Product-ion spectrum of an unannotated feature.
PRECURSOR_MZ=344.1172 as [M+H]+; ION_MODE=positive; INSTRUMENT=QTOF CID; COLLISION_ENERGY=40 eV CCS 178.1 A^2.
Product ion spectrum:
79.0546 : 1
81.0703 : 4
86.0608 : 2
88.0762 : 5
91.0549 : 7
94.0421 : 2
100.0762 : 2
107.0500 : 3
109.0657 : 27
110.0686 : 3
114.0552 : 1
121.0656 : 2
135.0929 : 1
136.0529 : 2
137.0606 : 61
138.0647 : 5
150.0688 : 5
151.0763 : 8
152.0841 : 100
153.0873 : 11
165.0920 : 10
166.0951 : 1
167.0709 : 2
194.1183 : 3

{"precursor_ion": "C15H22NO6S+", "formula": "C15H21NO6S", "rdbe": "6", "smiles": "COc1cc(C)c(S(=O)(=O)CC(=O)N2CCOCC2)cc1OC", "name": "2-(4,5-dimethoxy-2-methylbenzenesulfonyl)-1-(morpholin-4-yl)ethan-1-one"}
